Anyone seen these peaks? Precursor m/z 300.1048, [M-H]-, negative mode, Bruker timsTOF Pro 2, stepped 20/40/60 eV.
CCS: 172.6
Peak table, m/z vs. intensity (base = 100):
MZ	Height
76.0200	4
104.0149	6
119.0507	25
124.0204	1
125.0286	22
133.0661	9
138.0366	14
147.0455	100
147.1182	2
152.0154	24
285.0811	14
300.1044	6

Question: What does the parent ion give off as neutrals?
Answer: CH3 (a methyl radical) to 285.0811
Question: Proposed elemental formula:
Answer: C17H16FNO3
Question: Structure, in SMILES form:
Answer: COc1ccc(NC(=O)C2COc3ccccc3C2)cc1F
